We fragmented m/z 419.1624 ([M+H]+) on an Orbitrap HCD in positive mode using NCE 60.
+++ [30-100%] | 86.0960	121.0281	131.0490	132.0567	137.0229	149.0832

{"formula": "C21H26N2O5S", "smiles": "COc1ccccc1C(CNS(=O)(=O)c1ccc2c(c1)OCO2)N1CCCCC1"}
